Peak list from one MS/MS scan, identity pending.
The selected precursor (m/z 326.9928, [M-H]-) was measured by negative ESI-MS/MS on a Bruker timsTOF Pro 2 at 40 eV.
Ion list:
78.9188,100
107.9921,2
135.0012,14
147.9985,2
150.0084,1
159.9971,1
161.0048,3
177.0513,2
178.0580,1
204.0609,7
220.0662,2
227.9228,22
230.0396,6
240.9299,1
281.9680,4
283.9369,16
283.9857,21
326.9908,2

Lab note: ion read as [M-H]-, so M = 326.9928 + 1.0073 = 328.0001 Da.
The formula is C11H13BrN4OS (+2.2 ppm, RDBE 7).
Assign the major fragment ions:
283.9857 C10H11BrN3S-, loss of isocyanic acid (CHNO)
283.9369 C8H5BrN4OS-, loss of C3H7
230.0396 C11H8N3OS-, loss of BrH4N
227.9228 C6H3BrN3S-, loss of C5H9NO
204.0609 C10H10N3S-, loss of CH2BrNO
135.0012 C6H3N2S-, loss of C5H9BrN2O
78.9188 Br-, loss of C11H12N4OS; bromide
Name: (2S)-2-({6-bromothieno[3,2-d]pyrimidin-4-yl}amino)-3-methylbutanamide; Formula: C11H13BrN4OS; SMILES: CC(C)C(Nc1ncnc2cc(Br)sc12)C(N)=O
